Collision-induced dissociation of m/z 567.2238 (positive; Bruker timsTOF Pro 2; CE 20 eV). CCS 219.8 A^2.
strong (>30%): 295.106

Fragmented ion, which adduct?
[2M+Na]+
Which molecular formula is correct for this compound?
C15H16N2O3
